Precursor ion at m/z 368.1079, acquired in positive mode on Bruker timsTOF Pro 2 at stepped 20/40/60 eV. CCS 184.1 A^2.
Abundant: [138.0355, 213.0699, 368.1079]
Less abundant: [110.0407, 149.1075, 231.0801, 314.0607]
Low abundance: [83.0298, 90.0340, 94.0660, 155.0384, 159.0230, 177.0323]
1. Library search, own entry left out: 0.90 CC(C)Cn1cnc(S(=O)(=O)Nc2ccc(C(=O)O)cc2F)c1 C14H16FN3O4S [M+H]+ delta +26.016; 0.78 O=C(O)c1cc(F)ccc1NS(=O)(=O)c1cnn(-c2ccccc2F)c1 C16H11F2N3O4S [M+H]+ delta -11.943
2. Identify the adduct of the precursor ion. [M+H]+
3. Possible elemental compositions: C15H16F2N5O2P (-0.9 ppm), C16H18FN3O4S (+1.1 ppm), C13H19F2N3O5S (-2.0 ppm), C13H14FN7O5 (-9.3 ppm); 113 CHNOPSFCl formulas within 10 ppm
4. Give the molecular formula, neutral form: C16H18FN3O4S
5. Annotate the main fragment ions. 314.0607 C12H13FN3O4S+; 149.1075 C9H13N2+; 138.0355 C7H5FNO+; 110.0407 C6H5FN+; 90.0340 C6H4N+
6. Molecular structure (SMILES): CCc1nc(S(=O)(=O)Nc2ccc(C(=O)O)cc2F)cn1CC1CC1
